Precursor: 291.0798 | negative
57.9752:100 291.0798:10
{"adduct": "[M-H]-", "neutral_mass": "292.0882", "formula": "C14H16N2O3S", "precursor_ion": "C14H15N2O3S-", "rdbe": "8", "smiles": "CCOC(=O)C1=C(C)NC(S)=NC1c1cccc(O)c1", "name": "(S)-Monastrol", "instrument": "Orbitrap ID-X", "collision_energy": "stepped or merged NCE 15/20/60"}
